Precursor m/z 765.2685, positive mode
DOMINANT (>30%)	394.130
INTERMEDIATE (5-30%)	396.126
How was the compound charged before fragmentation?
[2M+Na]+
Formula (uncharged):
C20H22ClN3O2
MS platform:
Bruker timsTOF Pro 2
Collision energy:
40 eV
CCS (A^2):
276.6
